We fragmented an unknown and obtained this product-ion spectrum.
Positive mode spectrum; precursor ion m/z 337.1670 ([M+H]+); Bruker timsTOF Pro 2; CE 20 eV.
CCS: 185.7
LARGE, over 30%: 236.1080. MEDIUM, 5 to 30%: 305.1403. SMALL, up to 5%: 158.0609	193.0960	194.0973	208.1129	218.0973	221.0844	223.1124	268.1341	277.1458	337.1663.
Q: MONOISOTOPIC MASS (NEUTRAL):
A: 336.1586
Q: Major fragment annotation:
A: 305.1403 C18H17N4O+, 236.1080 C16H14NO+, 194.0973 C14H12N+
Q: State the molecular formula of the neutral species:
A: C19H20N4O2
Q: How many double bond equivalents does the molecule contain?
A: 12
Q: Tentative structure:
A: C(=O)(Nc1cccc(Cn2cncn2)c1)C(C)(OC)c1ccccc1
Q: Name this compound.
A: 2-methoxy-2-phenyl-N-{3-[(1H-1,2,4-triazol-1-yl)methyl]phenyl}propanamide
